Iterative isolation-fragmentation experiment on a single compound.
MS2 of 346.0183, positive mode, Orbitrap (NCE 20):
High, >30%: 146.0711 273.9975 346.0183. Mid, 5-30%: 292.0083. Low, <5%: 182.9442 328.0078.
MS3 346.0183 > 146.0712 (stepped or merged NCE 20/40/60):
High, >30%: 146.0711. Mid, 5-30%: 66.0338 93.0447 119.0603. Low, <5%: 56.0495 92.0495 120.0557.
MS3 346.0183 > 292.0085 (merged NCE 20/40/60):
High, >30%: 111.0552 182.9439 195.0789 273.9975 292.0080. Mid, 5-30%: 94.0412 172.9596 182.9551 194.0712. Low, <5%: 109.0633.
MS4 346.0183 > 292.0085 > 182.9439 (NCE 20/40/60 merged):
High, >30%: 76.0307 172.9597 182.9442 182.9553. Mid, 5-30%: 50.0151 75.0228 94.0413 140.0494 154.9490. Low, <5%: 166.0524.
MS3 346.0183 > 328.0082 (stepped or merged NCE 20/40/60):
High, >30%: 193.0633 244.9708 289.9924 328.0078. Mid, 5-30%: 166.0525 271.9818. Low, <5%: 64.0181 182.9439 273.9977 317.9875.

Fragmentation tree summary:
C15H13BrN3O2+ -(C7H5BrO2)-> C8H8N3+
C15H13BrN3O2+ -(C3H2O)-> C12H11BrN3O+ -(C5H7N3)-> C7H4BrO+
C15H13BrN3O2+ -(H2O)-> C15H11BrN3O+
Adduct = [M+H]+
Formula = C15H12BrN3O2
Smiles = O=C1CCN(C(=O)c2ccc(Br)cc2)c2cnccc2N1
